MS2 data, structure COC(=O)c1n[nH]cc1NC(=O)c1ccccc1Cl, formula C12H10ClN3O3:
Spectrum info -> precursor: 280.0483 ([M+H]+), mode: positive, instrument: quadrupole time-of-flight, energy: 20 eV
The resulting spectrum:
+++, over 30%: [138.9953, 248.0222]
++, 5 to 30%: [111.0007, 136.0151]
+, up to 5%: [262.0371]
